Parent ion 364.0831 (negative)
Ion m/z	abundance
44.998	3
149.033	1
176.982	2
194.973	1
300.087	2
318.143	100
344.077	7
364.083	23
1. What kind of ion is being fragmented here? [M-H]-
2. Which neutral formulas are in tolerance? C16H11F4N5O (+1.1 ppm), C15H18F3NO4S (-1.3 ppm), C13H21ClFN5S2 (-2.0 ppm); 59 CHNOPSFCl formulas within 5 ppm
3. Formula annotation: C15H18F3NO4S
4. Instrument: Orbitrap ID-X
5. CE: NCE 20%
